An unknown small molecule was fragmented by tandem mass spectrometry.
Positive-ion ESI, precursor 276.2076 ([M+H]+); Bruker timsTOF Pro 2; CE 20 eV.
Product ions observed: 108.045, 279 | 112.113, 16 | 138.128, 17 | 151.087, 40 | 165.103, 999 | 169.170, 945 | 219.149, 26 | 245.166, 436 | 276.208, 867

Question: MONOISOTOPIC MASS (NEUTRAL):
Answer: 275.1998
Question: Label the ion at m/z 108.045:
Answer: C6H6NO+
Question: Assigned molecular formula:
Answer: C16H25N3O
Question: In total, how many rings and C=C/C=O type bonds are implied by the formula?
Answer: 6
Question: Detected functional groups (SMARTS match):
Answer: amide, tertiary amine, piperazine
Question: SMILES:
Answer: Cc1c[nH]cc1C(=O)N1CCN(C)C2(CCCCC2)C1
